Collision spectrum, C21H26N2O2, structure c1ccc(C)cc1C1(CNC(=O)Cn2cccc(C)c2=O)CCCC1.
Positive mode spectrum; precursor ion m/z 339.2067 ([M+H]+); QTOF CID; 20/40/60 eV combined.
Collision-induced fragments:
150.055 999 C8H8NO2+
122.061 817 C7H8NO+
92.050 810 C6H6N+
94.065 59 C6H8N+
65.039 48 C5H5+
149.071 40 C8H9N2O+
105.068 26 C8H9+
